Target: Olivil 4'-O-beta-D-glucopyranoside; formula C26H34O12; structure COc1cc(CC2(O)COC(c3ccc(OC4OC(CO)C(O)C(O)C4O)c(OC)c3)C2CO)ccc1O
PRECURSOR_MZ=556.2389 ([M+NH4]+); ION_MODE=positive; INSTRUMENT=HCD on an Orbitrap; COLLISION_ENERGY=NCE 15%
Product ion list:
m/e | intensity
:-: | :-:
137.0597 | 115
163.0754 | 68
175.0757 | 38
187.0756 | 88
205.0861 | 48
217.0862 | 134
235.0965 | 48
311.1282 | 59
323.1283 | 141
329.1388 | 37
341.1387 | 1000
359.1489 | 69
